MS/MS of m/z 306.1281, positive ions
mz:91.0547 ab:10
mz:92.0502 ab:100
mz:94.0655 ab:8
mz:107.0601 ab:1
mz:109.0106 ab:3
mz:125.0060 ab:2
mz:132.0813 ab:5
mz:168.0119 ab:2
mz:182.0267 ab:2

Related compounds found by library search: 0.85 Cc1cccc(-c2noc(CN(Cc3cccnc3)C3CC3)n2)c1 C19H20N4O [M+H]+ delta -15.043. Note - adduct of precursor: [M+H]+. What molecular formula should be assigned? C15H19N3O2S. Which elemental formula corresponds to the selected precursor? C15H20N3O2S+. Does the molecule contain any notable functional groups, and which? secondary amine; sulfonamide; benzene ring; pyridine. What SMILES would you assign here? O=S(=O)(c1ccccc1CNCc1cccnc1)N(C)C. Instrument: Bruker timsTOF Pro 2. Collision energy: 40 eV.
